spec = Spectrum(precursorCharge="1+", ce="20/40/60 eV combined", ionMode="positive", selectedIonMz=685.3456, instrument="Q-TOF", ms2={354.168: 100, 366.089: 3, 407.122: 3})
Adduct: [2M+Na]+
Neutral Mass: 331.1784
Formula: C19H25NO4
Fragments: 354.168 C19H25NNaO4+
